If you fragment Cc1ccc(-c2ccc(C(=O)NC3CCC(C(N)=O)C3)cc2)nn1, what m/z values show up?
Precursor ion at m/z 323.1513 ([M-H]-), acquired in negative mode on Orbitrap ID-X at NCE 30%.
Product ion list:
tall at m/z 212.082 [C12H10N3O-],305.140 [C18H17N4O-],323.151 [C18H19N4O2-].
medium at m/z 41.998 [CNO-].
short at m/z 135.056 [C7H7N2O-],153.067 [C7H9N2O2-],169.077 [C11H9N2-].
